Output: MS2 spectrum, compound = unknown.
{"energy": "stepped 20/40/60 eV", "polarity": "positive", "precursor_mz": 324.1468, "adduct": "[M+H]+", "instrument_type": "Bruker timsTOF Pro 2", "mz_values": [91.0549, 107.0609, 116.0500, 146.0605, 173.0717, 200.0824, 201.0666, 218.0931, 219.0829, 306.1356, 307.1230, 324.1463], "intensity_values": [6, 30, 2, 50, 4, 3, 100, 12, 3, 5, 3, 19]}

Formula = C17H17N5O2
Smiles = O(C)c1ccc(-c2cc(C(=O)NC(C)c3cnccn3)[nH]n2)cc1
Name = 3-(4-methoxyphenyl)-N-[(1R)-1-(pyrazin-2-yl)ethyl]-1H-pyrazole-5-carboxamide
